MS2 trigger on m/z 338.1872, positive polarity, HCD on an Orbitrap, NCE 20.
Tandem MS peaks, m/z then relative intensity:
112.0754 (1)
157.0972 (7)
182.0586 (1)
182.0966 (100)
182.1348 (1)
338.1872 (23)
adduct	[M+H]+
neutral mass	337.1790
precursor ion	C20H24N3O2+
fragments	182.0966 C13H12N+; 157.0972 C7H13N2O2+
formula	C20H23N3O2
rdbe	11
groups	amide; lactam; benzene ring; pyridine
smiles	CC(NC(=O)C1(C)CCC(=O)NC1)c1ccc(-c2cccnc2)cc1
